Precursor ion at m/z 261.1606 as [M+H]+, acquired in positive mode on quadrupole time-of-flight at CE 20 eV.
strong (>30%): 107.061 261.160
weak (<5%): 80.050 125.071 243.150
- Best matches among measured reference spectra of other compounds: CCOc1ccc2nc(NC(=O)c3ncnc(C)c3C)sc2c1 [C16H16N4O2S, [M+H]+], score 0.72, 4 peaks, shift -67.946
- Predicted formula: C15H20N2O2
- Assign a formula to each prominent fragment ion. 107.061 C6H7N2+, 80.050 C5H6N+
- How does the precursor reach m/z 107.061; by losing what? C9H14O2
- Ring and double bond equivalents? 7
- Groups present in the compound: amide, alcohol, pyridine
- Propose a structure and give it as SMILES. O=C(CC1CC2CCC1C2)Nc1ncccc1CO
